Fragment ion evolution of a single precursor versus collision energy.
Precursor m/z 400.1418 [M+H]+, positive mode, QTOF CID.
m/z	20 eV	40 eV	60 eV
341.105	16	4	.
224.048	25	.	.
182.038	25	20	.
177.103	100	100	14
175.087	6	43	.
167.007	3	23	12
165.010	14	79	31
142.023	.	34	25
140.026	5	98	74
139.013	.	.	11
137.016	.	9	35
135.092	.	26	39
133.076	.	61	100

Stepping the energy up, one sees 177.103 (C10H13N2O+) lose its lead to 133.076 (C8H9N2+).
1. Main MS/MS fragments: 341.105 C19H18ClN2O2+; 224.048 C11H11ClNO2+; 182.038 C9H9ClNO+; 177.103 C10H13N2O+; 175.087 C10H11N2O+; 165.010 C9H6ClO+; 140.026 C7H7ClN+; 137.016 C8H6Cl+
2. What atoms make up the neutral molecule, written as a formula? C21H22ClN3O3
3. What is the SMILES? CC(=O)NC(CC(=O)Nc1ccc2c(c1)CCN2C(C)=O)c1ccc(Cl)cc1
